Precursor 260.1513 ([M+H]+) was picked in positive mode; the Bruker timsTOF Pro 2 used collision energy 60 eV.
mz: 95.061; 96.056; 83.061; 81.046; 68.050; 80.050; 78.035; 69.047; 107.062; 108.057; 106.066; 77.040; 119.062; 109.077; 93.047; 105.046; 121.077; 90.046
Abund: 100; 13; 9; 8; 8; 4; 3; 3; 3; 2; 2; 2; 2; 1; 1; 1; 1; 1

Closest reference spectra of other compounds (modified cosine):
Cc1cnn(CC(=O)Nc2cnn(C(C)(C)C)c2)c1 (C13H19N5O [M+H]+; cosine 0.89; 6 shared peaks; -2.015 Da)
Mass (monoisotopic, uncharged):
259.1433
Candidate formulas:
C13H17N5O (+2.8 ppm), C12H22ClN3O (-4.3 ppm), C13H25NS2 (+4.6 ppm), C7H19F2N5O3 (-6.1 ppm), C8H17F4N5 (+7.8 ppm); 8 CHNOPSFCl formulas within 10 ppm
Formula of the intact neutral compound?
C13H17N5O
Exercise: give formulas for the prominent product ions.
96.056 C4H6N3+; 95.061 C5H7N2+; 83.061 C4H7N2+; 81.046 C4H5N2+; 80.050 C5H6N+; 78.035 C5H4N+; 69.047 C3H5N2+
For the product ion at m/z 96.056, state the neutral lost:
C9H12N2O
What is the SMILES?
Cc1cnn(CC(=O)Nc2cnn(CC3CC3)c2)c1
